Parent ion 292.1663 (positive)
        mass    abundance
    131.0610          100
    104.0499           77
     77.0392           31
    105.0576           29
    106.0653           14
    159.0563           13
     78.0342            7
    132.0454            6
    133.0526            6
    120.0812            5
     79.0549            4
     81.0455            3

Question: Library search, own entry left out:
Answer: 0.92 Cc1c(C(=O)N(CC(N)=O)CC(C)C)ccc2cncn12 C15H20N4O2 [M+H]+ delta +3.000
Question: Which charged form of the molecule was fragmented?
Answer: [M+H]+
Question: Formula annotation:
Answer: C15H21N3O3
Question: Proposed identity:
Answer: N-[3-hydroxy-2-(hydroxymethyl)-2-methylpropyl]-N,5-dimethylimidazo[1,5-a]pyridine-6-carboxamide
Question: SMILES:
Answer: C(O)C(C)(CO)CN(C)C(=O)c1ccc2cncn2c1C
Question: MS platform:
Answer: Bruker timsTOF Pro 2
Question: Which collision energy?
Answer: 60 eV
Question: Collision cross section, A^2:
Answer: 171.4
